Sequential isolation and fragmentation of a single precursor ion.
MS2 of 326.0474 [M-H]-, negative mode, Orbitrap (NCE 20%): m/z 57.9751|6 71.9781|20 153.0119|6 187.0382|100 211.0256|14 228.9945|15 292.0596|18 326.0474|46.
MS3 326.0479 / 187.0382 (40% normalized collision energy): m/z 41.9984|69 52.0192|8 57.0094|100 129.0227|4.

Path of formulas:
C12H13ClN5O2S-, minus C6H5NOS gives C6H8ClN4O-
{"formula": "C12H14ClN5O2S", "smiles": "Cc1c(Cl)c(C(=O)NNC(=S)NCc2ccco2)nn1C"}
